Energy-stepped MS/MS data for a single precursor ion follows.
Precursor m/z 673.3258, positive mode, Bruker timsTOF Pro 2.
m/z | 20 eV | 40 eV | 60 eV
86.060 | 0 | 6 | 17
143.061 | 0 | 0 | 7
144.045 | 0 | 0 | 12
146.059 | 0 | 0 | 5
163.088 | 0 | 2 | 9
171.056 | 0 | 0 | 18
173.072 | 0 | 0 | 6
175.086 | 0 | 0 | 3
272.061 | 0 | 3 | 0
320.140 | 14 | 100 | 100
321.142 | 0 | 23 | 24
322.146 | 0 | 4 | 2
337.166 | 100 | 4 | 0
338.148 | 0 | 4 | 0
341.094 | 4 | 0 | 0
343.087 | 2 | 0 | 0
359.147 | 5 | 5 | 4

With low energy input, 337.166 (C19H21N4O2+) is the prominent product ion; with high energy input, 320.140 (C19H18N3O2+) is.
Question: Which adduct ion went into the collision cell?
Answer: [2M+H]+
Question: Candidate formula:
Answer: C19H20N4O2
Question: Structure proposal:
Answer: Cc1ccccc1Cc1nnc(CNc2cc(C(N)=O)ccc2C)o1
